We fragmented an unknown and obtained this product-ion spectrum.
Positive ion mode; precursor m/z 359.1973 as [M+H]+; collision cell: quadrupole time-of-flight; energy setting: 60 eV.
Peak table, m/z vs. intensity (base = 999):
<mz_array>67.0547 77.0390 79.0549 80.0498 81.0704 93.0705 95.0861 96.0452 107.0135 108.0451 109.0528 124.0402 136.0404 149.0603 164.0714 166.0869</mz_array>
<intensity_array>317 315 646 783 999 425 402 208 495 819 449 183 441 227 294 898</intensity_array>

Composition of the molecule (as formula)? C20H26N2O4. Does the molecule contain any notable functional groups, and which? amide; benzene ring. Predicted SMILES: O=C(NCCC1CC2CCC1C2)C(=O)Nc1ccc2c(c1)OCCCO2.
